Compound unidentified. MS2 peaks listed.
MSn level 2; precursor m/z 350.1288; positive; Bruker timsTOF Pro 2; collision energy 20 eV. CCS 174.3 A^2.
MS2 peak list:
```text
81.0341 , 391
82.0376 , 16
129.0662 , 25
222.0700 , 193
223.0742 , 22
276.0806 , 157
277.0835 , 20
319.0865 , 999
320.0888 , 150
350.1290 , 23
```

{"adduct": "[M+H]+", "fragments": "319.0865 C14H15N4O3S+; 222.0700 C10H12N3OS+; 81.0341 C5H5O+", "neutral_losses": "CH5N (methylamine) to 319.0865", "formula": "C15H19N5O3S", "groups": "amide, urea, thioether, furan", "smiles": "N(C)C(=O)NC(=O)CCSc1nnc(C2CC2)n1Cc1ccco1"}
